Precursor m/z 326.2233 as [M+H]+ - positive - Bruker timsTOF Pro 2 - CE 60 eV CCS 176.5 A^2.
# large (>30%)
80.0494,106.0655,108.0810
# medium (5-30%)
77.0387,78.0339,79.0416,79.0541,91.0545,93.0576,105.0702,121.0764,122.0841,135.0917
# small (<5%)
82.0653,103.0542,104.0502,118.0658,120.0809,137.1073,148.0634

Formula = C20H27N3O
Smiles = CC(c1cccnc1)N(C)C(=O)NC(C)C(C)(C)c1ccccc1
